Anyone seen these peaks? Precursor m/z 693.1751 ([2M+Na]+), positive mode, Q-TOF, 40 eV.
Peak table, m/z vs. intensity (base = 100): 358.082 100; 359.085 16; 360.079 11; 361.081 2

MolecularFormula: C17H18ClNO4
Formula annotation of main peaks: 358.082 C17H18ClNNaO4+
What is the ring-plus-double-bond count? 9
